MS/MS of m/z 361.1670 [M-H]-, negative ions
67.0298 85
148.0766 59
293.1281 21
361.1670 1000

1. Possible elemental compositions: C21H22N4O2 (0.0 ppm), C15H29F3O4S (+1.1 ppm), C11H28F2N6OS2 (+2.4 ppm), C14H28F2O8 (-2.6 ppm), C17H31Cl2F3 (-3.4 ppm); 33 CHNOPSFCl formulas within 5 ppm
2. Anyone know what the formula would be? C21H22N4O2
3. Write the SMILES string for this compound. Cc1cc(C)cc(C(=O)NCC(=O)NCc2ccccc2-n2ccnc2)c1
4. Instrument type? Orbitrap ID-X
5. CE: NCE 20%
